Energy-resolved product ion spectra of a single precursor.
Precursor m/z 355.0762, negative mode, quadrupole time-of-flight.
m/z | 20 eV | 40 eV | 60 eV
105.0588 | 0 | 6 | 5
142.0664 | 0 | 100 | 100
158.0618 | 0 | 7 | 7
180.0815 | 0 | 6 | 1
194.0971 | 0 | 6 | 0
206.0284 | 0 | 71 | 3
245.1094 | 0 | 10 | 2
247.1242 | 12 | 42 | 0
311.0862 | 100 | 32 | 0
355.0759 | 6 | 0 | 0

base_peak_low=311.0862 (C17H15N2O2S-); base_peak_high=142.0664 (C10H8N-)
Ionization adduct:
[M-H]-
Annotate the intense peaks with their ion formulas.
311.0862 C17H15N2O2S-; 206.0284 C10H8NO2S-; 142.0664 C10H8N-
Which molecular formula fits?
C18H16N2O4S
Canonical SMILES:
Cc1ccc(S(=O)(=O)Nc2cccc(CC(=O)O)c2)c2cccnc12
